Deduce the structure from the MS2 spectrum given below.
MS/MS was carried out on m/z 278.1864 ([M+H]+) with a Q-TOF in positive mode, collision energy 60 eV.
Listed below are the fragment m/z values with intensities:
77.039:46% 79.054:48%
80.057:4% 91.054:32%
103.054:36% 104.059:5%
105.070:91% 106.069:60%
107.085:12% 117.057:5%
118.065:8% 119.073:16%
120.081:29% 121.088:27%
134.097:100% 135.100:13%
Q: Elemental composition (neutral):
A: C15H23N3O2
Q: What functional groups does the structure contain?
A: amide, aniline nitrogen, urea, benzene ring
Q: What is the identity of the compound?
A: 1-{2-[(2,4-dimethylphenyl)amino]acetyl}-3-(2-methylpropyl)urea
Q: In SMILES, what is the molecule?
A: Cc1ccc(NCC(=O)NC(=O)NCC(C)C)c(C)c1
